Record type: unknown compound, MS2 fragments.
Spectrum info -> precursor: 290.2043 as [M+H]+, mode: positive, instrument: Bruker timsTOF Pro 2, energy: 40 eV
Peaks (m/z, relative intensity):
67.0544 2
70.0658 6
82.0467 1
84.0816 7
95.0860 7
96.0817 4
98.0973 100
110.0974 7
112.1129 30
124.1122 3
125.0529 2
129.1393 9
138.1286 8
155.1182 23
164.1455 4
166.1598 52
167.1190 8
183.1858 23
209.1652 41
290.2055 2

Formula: C14H25F2N3O
Smiles: CC(NC(=O)NCC(F)F)C1CCCN(C2CCC2)C1
